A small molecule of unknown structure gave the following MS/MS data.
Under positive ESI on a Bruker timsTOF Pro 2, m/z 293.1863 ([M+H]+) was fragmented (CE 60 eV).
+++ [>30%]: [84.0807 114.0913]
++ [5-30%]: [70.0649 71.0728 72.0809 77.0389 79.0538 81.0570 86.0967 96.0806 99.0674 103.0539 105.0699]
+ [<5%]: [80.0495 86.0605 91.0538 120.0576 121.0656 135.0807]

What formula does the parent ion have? C16H25N2O3+. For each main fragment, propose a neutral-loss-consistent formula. 114.0913 C6H12NO+; 105.0699 C8H9+; 99.0674 C5H9NO+; 96.0806 C6H10N+; 84.0807 C5H10N+; 79.0538 C6H7+; 71.0728 C4H9N+; 70.0649 C4H8N+. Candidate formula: C16H24N2O3. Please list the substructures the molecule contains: amide, methoxy, tertiary amine, benzene ring, morpholine. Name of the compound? N-[2-(4-methoxyphenyl)ethyl]-2-(2-methylmorpholin-4-yl)acetamide. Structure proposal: COc1ccc(CCNC(=O)CN2CCOC(C)C2)cc1.
